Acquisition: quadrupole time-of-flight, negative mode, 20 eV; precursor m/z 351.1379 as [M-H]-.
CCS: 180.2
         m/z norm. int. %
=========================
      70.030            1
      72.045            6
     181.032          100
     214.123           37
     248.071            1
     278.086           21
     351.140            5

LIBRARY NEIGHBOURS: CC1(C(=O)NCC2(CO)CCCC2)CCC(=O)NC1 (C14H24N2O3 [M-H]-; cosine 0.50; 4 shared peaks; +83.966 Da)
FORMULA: C17H24N2O4S
FRAGMENTS: 278.086 C14H16NO3S-, 181.032 C9H9O2S-, 72.045 C3H6NO-
SMILES: CNC(=O)CC1(O)CCCN(S(=O)(=O)c2ccc(C3CC3)cc2)C1
